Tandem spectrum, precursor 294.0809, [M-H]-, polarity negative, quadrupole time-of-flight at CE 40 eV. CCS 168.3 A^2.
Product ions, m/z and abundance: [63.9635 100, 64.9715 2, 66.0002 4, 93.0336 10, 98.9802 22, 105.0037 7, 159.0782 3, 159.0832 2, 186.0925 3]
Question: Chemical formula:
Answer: C14H17NO4S
Question: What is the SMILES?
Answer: O=C(NC1CCCOc2ccccc21)C1CS(=O)(=O)C1
